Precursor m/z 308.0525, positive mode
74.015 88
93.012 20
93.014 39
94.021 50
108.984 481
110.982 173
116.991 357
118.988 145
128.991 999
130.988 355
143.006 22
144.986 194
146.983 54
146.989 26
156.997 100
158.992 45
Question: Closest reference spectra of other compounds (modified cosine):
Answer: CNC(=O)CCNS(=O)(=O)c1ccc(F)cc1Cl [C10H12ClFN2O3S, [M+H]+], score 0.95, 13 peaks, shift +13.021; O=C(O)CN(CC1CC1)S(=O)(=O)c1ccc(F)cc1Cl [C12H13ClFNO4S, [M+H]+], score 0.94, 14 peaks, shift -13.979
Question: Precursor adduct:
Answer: [M+H]+
Question: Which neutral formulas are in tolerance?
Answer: C9H9F3N5O2P (+2.0 ppm), C12H15ClFNO3S (+2.3 ppm), C9H14Cl2F3N3O (-4.5 ppm), C12H18ClNO2S2 (-5.0 ppm), C12H12ClF2NO4 (+9.5 ppm); 70 CHNOPSFCl formulas within 10 ppm
Question: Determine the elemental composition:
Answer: C12H15ClFNO3S
Question: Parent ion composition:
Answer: C12H16ClFNO3S+
Question: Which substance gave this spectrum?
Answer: 4-(2-chloro-6-fluorobenzenesulfonyl)-5-methyl-1,4-oxazepane
Question: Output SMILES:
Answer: c1(S(=O)(=O)N2CCOCCC2C)c(F)cccc1Cl
Question: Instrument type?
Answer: Bruker timsTOF Pro 2
Question: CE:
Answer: 60 eV
Question: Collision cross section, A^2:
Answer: 153.7
